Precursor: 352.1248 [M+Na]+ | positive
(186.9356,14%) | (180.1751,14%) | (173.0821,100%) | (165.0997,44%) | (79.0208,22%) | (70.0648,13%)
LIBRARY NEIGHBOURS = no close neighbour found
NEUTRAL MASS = 329.1351
FORMULA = C15H18F3N3O2
SMILES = CN(C)C(=O)C1CCCN1C(=O)Cc1cccc(C(F)(F)F)n1
INSTRUMENT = Orbitrap ID-X
COLLISION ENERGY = NCE 45
